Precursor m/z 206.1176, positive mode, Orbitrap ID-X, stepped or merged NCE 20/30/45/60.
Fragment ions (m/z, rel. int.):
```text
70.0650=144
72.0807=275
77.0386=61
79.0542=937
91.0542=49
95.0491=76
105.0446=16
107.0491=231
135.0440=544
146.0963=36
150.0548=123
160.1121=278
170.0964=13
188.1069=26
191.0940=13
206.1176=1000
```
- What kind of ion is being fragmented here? [M+H]+
- Neutral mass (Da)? 205.1103
- Best-fit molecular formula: C12H15NO2
- Structure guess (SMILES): C1CCCN1C(C(=O)O)c1ccccc1
